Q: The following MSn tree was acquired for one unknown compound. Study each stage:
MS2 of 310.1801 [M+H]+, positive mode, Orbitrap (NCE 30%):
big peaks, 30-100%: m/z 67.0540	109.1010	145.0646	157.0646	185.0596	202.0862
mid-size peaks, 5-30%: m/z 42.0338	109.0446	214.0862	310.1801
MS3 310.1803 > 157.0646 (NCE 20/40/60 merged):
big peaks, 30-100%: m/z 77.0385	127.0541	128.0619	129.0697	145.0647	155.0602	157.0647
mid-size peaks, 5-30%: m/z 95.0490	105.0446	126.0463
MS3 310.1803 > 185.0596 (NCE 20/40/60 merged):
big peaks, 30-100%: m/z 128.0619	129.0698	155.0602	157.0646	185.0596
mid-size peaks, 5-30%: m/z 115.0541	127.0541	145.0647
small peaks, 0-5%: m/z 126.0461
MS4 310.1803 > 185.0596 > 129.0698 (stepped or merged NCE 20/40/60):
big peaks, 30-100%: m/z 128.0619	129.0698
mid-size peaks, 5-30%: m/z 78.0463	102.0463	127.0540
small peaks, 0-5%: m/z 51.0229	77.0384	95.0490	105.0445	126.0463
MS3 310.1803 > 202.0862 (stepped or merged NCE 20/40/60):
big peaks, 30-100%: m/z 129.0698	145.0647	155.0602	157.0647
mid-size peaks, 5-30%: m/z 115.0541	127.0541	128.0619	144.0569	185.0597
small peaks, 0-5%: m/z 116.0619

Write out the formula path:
C20H24NO2+ -(C9H15NO)-> C11H9O+
C20H24NO2+ -(C8H15N)-> C12H9O2+ -(C2O2)-> C10H9+
C20H24NO2+ -(C8H12)-> C12H12NO2+
1. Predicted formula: C20H23NO2
2. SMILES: O=C(COc1ccc2ccccc2c1)NCCC1=CCCCC1
